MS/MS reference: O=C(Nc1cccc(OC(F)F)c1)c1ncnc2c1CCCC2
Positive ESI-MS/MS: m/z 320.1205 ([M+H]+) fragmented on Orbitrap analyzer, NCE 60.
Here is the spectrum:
79.054 992
95.049 34
106.065 360
116.049 30
118.052 20
133.076 1000
134.083 22
161.071 165
225.103 70
302.111 29
